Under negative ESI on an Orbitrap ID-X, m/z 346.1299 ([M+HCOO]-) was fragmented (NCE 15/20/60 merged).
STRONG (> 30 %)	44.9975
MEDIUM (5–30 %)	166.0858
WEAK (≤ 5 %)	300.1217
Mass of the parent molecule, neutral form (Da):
301.1314
Formulas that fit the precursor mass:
C17H19NO4 (+1.0 ppm), C10H25ClN3O3P (-1.7 ppm), C11H25Cl2N3O2 (-2.3 ppm), C18H15N5 (-3.5 ppm), C11H20N5O3P (+4.4 ppm); 14 CHNOPSFCl formulas within 5 ppm
Identify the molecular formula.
C17H19NO4
Structural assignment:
N(CC(O)c1ccc(-c2ccco2)o1)C(=O)C1CC=CCC1
